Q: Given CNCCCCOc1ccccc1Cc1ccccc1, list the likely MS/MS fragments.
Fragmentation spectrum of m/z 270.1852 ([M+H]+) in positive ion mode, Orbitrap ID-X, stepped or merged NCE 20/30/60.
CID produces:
86.096 100%
270.185 45%
44.049 35%
91.054 33%
239.143 8%
197.096 7%
107.049 6%
55.054 3%
